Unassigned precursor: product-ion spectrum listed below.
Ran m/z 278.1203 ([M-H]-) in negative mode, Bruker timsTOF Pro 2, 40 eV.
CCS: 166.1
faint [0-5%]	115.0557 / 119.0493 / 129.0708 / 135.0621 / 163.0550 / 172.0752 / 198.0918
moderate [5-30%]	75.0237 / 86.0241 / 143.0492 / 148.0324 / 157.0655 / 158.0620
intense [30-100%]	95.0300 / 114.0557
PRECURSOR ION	C15H17FNO3-
FRAGMENTS	148.0324 C9H5FO-; 143.0492 C10H7O-; 114.0557 C5H8NO2-; 95.0300 C6H4F-; 86.0241 C3H4NO2-
FORMULA	C15H18FNO3
SMILES	CC(CC(=O)N(CC(=O)O)C1CC1)c1ccccc1F
